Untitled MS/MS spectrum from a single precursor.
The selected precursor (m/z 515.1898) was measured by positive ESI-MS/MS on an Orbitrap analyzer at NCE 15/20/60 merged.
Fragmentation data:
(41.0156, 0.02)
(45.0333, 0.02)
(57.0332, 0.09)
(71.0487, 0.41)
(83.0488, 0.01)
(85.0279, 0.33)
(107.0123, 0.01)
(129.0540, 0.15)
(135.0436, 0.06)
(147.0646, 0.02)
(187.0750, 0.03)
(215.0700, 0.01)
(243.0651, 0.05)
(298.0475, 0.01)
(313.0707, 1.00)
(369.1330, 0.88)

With [M+H]+ as the ion type, we get M = 515.1898 - 1.0073 = 514.1825.
We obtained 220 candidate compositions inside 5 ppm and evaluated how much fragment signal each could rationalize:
C28H31FO6S 0.0 ppm, 99%
C24H22N10O4 0.0 ppm, 99%
C27H30O10 -2.7 ppm, 99%
Tied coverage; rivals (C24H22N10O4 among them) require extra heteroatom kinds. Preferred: C27H30O10, -2.7 ppm, RDBE 13.
Interpretation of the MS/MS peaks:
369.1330 C21H21O6+, loss of an anhydro-deoxyhexose (C6H10O4)
313.0707 C17H13O6+, loss of C10H18O4
129.0540 C6H9O3+, loss of C21H22O7
85.0279 C4H5O2+, loss of C23H26O8
71.0487 C4H7O+, loss of C23H24O9
Annotation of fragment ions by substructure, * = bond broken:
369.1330 *Oc1c(-c2ccc(OC)cc2)oc2c(CC=C(C)C)c(O)cc(O)c2c1=O
313.0707 *Cc1c(O)cc(O)c2c(=O)c(O*)c(-c3ccc(OC)cc3)oc12
85.0279 *C(C)C(O)C(*)O
Output: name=Baohuoside I; formula=C27H30O10; smiles=Oc1cc(O)c2c(=O)c(OC3OC(C)C(O)C(O)C3O)c(-c3ccc(OC)cc3)oc2c1CC=C(C)C
Structural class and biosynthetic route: Shikimates and Phenylpropanoids > Flavonoids > Flavonols
Where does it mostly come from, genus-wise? Epimedium
